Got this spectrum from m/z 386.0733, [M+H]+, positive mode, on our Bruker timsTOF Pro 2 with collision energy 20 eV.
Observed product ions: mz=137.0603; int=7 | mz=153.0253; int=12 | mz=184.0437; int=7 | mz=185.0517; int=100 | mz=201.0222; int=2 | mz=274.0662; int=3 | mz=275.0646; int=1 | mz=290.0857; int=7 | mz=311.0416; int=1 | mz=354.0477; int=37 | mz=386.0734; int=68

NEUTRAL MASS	385.0654
FORMULA	C16H19NO6S2
RDBE	8
SMILES	COC(=O)c1c(NS(=O)(=O)c2cc(OC)cc(OC)c2)sc(C)c1C
